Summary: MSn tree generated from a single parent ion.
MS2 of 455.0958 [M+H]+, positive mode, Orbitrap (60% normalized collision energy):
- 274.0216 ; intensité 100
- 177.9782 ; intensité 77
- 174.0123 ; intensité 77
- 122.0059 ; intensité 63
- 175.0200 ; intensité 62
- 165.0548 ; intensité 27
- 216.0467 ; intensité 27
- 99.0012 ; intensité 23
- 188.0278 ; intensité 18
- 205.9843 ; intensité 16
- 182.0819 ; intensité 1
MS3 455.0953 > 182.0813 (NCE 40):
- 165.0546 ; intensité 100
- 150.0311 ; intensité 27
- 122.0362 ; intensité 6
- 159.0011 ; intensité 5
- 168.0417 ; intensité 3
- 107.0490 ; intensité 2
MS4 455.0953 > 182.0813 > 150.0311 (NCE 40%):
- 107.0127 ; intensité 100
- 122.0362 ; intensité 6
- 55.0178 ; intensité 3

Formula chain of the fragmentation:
C20H19N6O3S2+ -(C11H7N5S2)-> C9H12NO3+ -(CH6N)-> C8H6O3+
- What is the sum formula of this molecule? C20H18N6O3S2
- SMILES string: COc1cccc(OC)c1C(=O)NC(=S)Nc1cccc(-c2nn3c(C)nnc3s2)c1
- Name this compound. 2,6-dimethoxy-N-{[3-(3-methyl[1,2,4]triazolo[3,4-b][1,3,4]thiadiazol-6-yl)phenyl]carbamothioyl}benzamide
